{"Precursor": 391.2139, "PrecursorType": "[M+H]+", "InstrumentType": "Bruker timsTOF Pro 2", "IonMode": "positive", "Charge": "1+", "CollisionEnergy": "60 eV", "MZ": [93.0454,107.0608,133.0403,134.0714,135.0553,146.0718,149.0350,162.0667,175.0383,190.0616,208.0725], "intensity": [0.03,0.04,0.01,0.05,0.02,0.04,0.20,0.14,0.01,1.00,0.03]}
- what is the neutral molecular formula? C23H26N4O2
- Write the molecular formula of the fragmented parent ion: C23H27N4O2+
- Note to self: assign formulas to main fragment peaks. 190.0616 C9H8N3O2+; 162.0667 C8H8N3O+; 146.0718 C8H8N3+; 134.0714 C7H8N3+
- Present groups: amide; benzene ring; pyridine; pyrazole
- Which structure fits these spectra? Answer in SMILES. c1(C(=O)N2CC3(CCCCC3)C2c2ccccc2)cn(C)c2c(cnn2C)c1=O
